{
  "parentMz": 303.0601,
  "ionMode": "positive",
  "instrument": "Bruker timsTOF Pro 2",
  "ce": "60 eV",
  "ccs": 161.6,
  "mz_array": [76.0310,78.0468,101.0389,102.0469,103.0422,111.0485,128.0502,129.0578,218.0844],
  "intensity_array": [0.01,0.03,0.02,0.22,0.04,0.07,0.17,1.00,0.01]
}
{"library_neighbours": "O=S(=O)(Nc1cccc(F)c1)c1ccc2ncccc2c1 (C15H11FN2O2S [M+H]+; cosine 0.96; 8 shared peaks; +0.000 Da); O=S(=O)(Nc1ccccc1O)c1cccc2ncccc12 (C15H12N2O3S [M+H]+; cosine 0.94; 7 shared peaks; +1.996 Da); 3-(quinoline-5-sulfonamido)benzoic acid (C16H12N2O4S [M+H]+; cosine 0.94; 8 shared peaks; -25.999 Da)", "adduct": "[M+H]+", "formula": "C15H11FN2O2S", "fragments": "129.0578 C9H7N+", "groups": "aniline nitrogen, sulfonamide, benzene ring, pyridine, aryl fluoride", "smiles": "O=S(=O)(Nc1ccccc1F)c1cccc2ncccc12"}
